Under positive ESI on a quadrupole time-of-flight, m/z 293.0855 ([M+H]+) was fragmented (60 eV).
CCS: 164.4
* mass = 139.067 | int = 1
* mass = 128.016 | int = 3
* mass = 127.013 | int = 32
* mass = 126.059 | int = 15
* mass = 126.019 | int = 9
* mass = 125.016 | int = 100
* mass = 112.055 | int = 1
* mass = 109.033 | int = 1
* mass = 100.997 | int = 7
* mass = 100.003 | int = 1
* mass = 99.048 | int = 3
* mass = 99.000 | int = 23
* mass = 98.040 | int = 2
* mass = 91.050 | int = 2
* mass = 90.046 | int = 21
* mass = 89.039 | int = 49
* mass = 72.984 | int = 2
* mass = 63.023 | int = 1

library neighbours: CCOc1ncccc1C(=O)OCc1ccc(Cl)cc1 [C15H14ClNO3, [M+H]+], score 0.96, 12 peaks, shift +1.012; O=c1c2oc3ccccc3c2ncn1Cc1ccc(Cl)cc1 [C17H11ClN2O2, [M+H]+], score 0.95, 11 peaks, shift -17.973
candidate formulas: C15H14ClFN2O (+1.2 ppm), C10H19F3O2S2 (+1.3 ppm), C12H15ClF2N2O2 (-2.7 ppm), C7H12F4N4O4 (-4.3 ppm), C18H13ClN2 (+5.1 ppm); 46 CHNOPSFCl formulas within 10 ppm
formula: C15H14ClFN2O
groups: amide, aniline nitrogen, benzene ring, aryl fluoride, aryl chloride
name: N-(5-{[(2-chlorophenyl)methyl]amino}-2-fluorophenyl)acetamide
smiles: CC(=O)Nc1cc(NCc2ccccc2Cl)ccc1F
